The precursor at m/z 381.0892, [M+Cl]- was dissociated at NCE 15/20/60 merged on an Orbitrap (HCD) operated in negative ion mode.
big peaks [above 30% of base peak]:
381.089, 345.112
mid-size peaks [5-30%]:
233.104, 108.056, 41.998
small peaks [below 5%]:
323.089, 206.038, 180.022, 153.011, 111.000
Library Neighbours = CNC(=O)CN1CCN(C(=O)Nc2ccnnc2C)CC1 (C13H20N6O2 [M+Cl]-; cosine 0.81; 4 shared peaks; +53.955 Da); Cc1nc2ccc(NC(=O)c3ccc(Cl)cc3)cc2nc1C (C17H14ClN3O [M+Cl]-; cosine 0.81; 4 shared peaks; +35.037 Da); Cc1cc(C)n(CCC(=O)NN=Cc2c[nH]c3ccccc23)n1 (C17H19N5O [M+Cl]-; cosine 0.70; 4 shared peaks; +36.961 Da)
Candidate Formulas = C17H19ClN4O2 (+0.4 ppm), C22H18O4 (-2.1 ppm), C9H23ClN6O4S (+2.3 ppm), C15H20F6S (+2.3 ppm), C10H16ClFN10O (+4.9 ppm); 45 CHNOPSFCl formulas within 5 ppm
Formula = C17H19ClN4O2
Fragments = 345.112 C17H18ClN4O2-; 233.104 C11H13N4O2-; 108.056 C5H6N3-; 41.998 CNO-
Neutral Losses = ClH (hydrogen chloride) to 345.112
Diagnostic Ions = 41.998 = cyanate
Smiles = Cc1nccc(NC2COCCC2NC(=O)c2ccc(Cl)cc2)n1
